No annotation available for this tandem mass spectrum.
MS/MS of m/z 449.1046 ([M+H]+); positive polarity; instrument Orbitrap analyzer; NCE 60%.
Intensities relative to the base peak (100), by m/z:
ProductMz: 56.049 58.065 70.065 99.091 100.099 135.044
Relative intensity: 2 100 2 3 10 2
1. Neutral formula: C20H21ClN4O4S
2. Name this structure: 1-{4-CHLORO-3-[5-(4-METHOXYPHENYL)-1,3,4-OXADIAZOL-2-YL]BENZENESULFONYL}-4-METHYLPIPERAZINE
3. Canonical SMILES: COc1ccc(-c2nnc(-c3cc(S(=O)(=O)N4CCN(C)CC4)ccc3Cl)o2)cc1
